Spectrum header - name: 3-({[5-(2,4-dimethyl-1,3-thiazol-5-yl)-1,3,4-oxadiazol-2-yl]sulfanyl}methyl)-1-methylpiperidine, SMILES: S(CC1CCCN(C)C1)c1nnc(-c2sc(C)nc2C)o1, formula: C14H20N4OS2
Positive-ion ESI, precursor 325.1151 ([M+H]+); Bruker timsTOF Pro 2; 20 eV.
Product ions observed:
strong (>30%): 187.0907 325.1161 [C14H21N4OS2+]
medium (5-30%): 112.1125 [C7H14N+] 144.0848 [C7H14NS+]
weak (<5%): 132.0813 151.0870 189.0874
Ion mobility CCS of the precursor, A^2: 178.6
